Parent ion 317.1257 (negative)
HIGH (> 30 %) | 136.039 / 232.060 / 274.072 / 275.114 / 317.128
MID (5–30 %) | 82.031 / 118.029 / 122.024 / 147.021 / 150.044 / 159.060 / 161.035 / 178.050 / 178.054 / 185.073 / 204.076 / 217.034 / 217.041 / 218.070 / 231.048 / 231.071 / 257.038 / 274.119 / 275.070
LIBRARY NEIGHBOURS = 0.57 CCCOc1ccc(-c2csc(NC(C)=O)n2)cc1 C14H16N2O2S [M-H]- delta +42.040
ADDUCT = [M-H]-
FORMULA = C15H18N4O4
FRAGMENTS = 275.114 C13H15N4O3-, 274.072 C12H10N4O4-, 136.039 C7H6NO2-
SMILES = Cc1cc(NC(=O)N(Cc2ccc([N+](=O)[O-])cc2)C(C)C)no1
INSTRUMENT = Bruker timsTOF Pro 2
COLLISION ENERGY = 20/40/60 eV combined
CCS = 180.8
